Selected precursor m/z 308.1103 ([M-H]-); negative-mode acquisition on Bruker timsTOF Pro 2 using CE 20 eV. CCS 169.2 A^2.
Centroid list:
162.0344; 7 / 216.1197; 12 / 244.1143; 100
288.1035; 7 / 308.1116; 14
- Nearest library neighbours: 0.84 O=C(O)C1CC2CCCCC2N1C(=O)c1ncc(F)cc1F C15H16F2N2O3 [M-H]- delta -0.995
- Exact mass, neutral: 309.1176
- So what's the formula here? C16H17F2NO3
- Substructures: carboxylic acid, amide, benzene ring, pyrrolidine, aryl fluoride
- Inferred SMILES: O=C(O)C1CC2CCCCC2N1C(=O)c1cc(F)ccc1F
